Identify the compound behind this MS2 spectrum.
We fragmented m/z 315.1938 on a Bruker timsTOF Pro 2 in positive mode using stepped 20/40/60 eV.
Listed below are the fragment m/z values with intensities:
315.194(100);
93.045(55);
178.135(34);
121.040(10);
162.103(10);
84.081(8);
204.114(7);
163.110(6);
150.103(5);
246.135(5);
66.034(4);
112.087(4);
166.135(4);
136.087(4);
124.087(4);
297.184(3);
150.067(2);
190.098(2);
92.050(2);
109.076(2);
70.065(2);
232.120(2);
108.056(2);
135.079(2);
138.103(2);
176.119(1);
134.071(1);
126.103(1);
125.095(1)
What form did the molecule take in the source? [M+H]+. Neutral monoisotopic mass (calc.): 314.1855. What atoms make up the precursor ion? C16H23N6O+. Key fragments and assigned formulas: 178.135 C10H16N3+, 121.040 C6H5N2O+, 93.045 C5H5N2+. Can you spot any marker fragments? 84.081 = tetrahydropyridinium (piperidine type). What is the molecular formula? C16H22N6O. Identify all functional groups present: amide; piperidine. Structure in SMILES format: Cc1nccnc1C(=O)N1CCCCC1c1n[nH]c(C(C)C)n1.
